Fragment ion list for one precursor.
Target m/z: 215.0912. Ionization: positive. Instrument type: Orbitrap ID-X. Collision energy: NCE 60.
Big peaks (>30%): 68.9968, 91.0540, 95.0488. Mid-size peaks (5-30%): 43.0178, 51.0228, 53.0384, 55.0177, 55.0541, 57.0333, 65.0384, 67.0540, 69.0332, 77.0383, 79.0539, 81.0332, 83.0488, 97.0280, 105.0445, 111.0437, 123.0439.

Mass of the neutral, [M+H]+ basis: 215.0912 - 1.0073 = 214.0839 Da
Formula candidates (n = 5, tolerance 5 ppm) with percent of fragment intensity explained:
C8H16F2O2S +0.1 ppm, 11%
C10H14O5 -0.9 ppm, 97%
C6H10F4N4 -1.1 ppm, 20%
C5H15ClN4O3 +3.1 ppm, 6%
C11H18S2 -5.0 ppm, 33%
In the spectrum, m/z 95.0488 is attributed to C6H7O+ from C10H14O5, which C11H18S2 cannot reproduce.
Fragment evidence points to C10H14O5; deviation -0.9 ppm, 4 rings plus double bonds.
How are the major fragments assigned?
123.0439 C7H7O2+, loss of C3H8O3
111.0437 C6H7O2+, loss of C4H8O3
97.0280 C5H5O2+, loss of C5H10O3
95.0488 C6H7O+, loss of C4H8O4
83.0488 C5H7O+, loss of C5H8O4
81.0332 C5H5O+, loss of C5H10O4
57.0333 C3H5O+, loss of C7H10O4
43.0178 C2H3O+, loss of C8H12O4
Annotated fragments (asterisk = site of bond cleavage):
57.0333 *C(O)CC
How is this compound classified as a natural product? Polyketides / Cyclic polyketides
Best-documented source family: Annulatascaceae
Structure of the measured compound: (-)-annularin C, C10H14O5, CCC(O)c1oc(=O)cc(OC)c1CO.
